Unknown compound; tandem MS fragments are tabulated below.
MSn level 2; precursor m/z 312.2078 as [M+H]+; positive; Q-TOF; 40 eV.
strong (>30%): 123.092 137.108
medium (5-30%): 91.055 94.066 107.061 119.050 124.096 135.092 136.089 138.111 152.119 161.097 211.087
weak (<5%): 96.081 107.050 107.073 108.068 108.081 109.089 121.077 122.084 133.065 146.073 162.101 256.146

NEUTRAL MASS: 311.1998
PRECURSOR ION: C19H26N3O+
FRAGMENTS: 211.087 C13H11N2O+; 161.097 C11H13O+; 152.119 C8H14N3+; 137.108 C8H13N2+; 136.089 C7H10N3+; 135.092 C8H11N2+; 123.092 C7H11N2+; 119.050 C8H7O+
FORMULA: C19H25N3O
GROUPS: secondary amine; aniline nitrogen; benzene ring; pyridine
SMILES: CN(C)c1ccncc1CNC1CC(C)(C)Oc2ccccc21
NAME: 3-{[(2,2-dimethyl-3,4-dihydro-2H-1-benzopyran-4-yl)amino]methyl}-N,N-dimethylpyridin-4-amine
